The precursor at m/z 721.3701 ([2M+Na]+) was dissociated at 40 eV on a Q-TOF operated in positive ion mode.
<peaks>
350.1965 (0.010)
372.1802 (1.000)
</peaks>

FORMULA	C20H23N5O
PRECURSOR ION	C40H46N10NaO2+
FRAGMENTS	372.1802 C20H23N5NaO+
